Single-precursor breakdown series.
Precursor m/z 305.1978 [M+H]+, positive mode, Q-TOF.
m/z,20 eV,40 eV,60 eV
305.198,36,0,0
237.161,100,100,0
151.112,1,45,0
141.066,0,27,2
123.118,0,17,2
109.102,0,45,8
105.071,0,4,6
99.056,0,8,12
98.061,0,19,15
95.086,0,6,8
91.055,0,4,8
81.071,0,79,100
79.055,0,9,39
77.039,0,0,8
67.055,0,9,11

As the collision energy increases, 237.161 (C13H21N2O2+) gives way to 81.071 (C6H9+) as the dominant ion.
{"fragments": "237.161 C13H21N2O2+; 151.112 C10H15O+; 141.066 C6H9N2O2+; 123.118 C9H15+; 109.102 C8H13+; 99.056 C4H7N2O+; 98.061 C5H8NO+; 81.071 C6H9+", "formula": "C16H24N4O2", "smiles": "O=C1C(C2CCCCCC2)CNC(=O)N1CCn1cccn1"}
